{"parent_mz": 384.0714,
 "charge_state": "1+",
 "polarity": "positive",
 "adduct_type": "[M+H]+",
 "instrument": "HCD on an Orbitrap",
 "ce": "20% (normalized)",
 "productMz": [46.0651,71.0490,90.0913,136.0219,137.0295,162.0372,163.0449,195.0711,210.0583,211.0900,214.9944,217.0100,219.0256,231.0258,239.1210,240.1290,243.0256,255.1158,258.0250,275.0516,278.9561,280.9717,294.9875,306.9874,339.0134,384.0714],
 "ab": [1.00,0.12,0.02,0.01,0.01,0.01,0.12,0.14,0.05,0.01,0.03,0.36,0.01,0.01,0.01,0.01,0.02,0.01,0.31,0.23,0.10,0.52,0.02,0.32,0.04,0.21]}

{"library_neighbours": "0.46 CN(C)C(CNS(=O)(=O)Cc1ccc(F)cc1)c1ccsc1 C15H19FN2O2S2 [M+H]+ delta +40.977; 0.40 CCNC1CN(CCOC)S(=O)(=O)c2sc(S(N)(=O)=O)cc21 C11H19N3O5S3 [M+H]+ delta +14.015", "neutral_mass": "383.0643", "formula": "C12H21N3O5S3", "fragments": "306.9874 C9H11N2O4S3+, 280.9717 C7H9N2O4S3+, 278.9561 C7H7N2O4S3+, 275.0516 C10H15N2O3S2+, 258.0250 C10H12NO3S2+, 217.0100 C7H9N2O2S2+, 71.0490 C4H7O+, 46.0651 C2H8N+", "groups": "methoxy, secondary amine, sulfonamide, thiophene", "smiles": "CCNC1CN(CCCOC)S(=O)(=O)c2sc(S(N)(=O)=O)cc21", "name": "Brinzolamide"}
